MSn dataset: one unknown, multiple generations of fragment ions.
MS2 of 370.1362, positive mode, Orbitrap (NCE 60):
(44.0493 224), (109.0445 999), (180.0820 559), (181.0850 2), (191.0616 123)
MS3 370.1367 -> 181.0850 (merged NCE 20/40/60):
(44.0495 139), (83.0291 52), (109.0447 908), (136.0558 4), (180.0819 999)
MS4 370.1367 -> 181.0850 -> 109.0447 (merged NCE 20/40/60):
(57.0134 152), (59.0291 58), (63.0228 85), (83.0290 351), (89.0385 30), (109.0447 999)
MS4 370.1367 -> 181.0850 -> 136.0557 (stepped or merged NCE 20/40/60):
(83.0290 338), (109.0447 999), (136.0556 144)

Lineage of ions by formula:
C20H18F2N3O2+ -(C12H7F2)-> C8H11N3O2+
Which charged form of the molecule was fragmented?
[M+H]+
Molecular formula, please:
C20H17F2N3O2
Structure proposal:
O=C(Cc1ccc(F)cc1)NCCOc1ccc(-c2ccc(F)cc2)nn1
